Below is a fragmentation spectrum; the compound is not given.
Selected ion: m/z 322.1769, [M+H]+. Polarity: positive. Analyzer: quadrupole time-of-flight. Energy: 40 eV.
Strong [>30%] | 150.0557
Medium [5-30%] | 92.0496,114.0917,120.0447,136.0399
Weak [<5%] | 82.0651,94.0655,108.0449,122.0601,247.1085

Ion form [M+H]+; neutral M computed as 322.1769 - 1.0073 = 321.1696.
25 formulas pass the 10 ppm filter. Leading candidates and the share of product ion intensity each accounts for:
C16H23N3O4 +2.4 ppm, 100%
C14H28FN3S2 -3.9 ppm, 76%
C14H20FN7O -5.3 ppm, 100%
C16H24ClN5 -7.5 ppm, 99%
C7H22F3N9S +7.9 ppm, 85%
Tie-break: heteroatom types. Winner C16H23N3O4 (+2.4 ppm, RDBE 7); runner-up C14H20FN7O needs more element kinds.
Peak-by-peak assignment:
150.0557 C8H8NO2+, loss of C8H16N2O2
136.0399 C7H6NO2+, loss of C9H18N2O2
120.0447 C7H6NO+, loss of C9H18N2O3
114.0917 C6H12NO+, loss of C10H12N2O3
92.0496 C6H6N+, loss of C10H18N2O4
Which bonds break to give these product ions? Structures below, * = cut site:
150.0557 *C(=O)c1ccc(C)nc1OC
120.0447 *c1ccc(C)nc1OC
114.0917 *N1CCCC1(*)COC
92.0496 *c1ccc(C)nc1*
Formula C16H23N3O4 - structure CNC(=O)C1(COC)CCCN1C(=O)c1ccc(C)nc1OC.
